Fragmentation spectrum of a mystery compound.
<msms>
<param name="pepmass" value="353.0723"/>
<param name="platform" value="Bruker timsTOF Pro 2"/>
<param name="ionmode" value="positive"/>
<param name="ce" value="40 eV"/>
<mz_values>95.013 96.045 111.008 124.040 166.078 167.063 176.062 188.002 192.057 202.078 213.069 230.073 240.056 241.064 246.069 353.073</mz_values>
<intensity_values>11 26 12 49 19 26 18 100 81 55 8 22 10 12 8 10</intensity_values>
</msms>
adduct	[M+H]+
neutral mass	352.0642
precursor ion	C14H14FN4O4S+
fragments	240.056 C13H7FN3O+; 230.073 C12H9FN3O+; 202.078 C11H9FN3+; 192.057 C9H7FN3O+; 188.002 C6H6NO4S+; 176.062 C9H7FN3+; 166.078 C8H9FN3+; 95.013 C5H3O2+
formula	C14H13FN4O4S
rdbe	10
groups	amide, sulfonamide, benzene ring, furan, imidazole, aryl fluoride
smiles	CNS(=O)(=O)c1ccc(C(=O)Nc2nc3cc(F)ccc3n2C)o1
